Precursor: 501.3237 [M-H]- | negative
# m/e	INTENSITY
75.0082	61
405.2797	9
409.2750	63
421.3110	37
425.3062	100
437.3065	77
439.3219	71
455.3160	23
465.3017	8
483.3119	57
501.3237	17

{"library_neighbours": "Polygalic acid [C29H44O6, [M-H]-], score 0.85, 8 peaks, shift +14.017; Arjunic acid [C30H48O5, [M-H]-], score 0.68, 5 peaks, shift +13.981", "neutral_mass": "502.3294", "formula": "C30H46O6", "np_class": "Terpenoids; Triterpenoids; Oleanane triterpenoids", "smiles": "CC1(C)CCC2(C(=O)O)CCC3(C)C(=CCC4C5(C)CC(O)C(O)C(C)(C(=O)O)C5CCC43C)C2C1", "name": "Medicagenic acid", "main_genus": "Medicago", "instrument": "Orbitrap ID-X", "collision_energy": "NCE 60%"}
